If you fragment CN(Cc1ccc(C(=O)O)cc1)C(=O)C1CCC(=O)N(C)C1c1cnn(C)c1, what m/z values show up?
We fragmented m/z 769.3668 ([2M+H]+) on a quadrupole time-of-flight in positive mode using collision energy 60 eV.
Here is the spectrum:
220.109[999]; 178.098[146]; 192.114[82]; 189.066[77]; 135.045[21]
Ion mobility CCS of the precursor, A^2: 273.9
